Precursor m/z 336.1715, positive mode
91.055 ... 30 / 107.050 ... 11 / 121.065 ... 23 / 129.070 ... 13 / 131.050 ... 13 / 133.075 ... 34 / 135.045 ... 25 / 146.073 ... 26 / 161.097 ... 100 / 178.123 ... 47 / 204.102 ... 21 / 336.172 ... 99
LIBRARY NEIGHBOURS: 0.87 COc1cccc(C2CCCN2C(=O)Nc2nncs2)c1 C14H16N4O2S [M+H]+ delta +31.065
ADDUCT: [M+H]+
FORMULA: C20H21N3O2
PRECURSOR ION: C20H22N3O2+
FRAGMENTS: 204.102 C12H14NO2+, 178.123 C11H16NO+, 161.097 C11H13O+, 146.073 C8H8N3+, 133.075 C8H9N2+, 131.050 C9H7O+, 121.065 C8H9O+, 91.055 C7H7+
DIAGNOSTIC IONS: 91.055 = benzyl/tropylium
SMILES: COc1cccc(C2CCCN2C(=O)Nc2ccc3[nH]ccc3c2)c1
INSTRUMENT: Bruker timsTOF Pro 2
COLLISION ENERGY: stepped 20/40/60 eV
CCS: 183.0
